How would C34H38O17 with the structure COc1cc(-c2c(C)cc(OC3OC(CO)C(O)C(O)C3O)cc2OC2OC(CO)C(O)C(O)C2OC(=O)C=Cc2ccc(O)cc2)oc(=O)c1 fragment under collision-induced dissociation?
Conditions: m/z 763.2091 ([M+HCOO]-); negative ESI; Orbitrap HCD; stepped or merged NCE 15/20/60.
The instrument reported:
(117.0339 11) "C8H5O-";(119.0496 22) "C8H7O-";(123.0445 20);(145.0287 67) "C9H5O2-";(163.0392 11) "C9H7O3-";(171.0443 54) "C11H7O2-";(179.0705 12) "C10H11O3-";(188.0470 74) "C11H8O3-";(203.0704 87) "C12H11O3-";(205.0497 15) "C11H9O4-";(215.0340 21) "C12H7O4-";(247.0601 100) "C13H11O5-";(307.0812 32) "C15H15O7-";(409.1131 24) "C19H21O10-";(555.1504 16) "C28H27O12-";(717.2036 14) "C34H37O17-"
